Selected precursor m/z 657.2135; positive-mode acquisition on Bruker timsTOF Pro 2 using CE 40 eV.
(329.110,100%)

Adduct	[2M+H]+
Formula	C13H20N4O2S2
Precursor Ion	C26H41N8O4S4+
Smiles	CC(C)Cn1cnc(S(=O)(=O)Nc2ncc(C(C)C)s2)c1
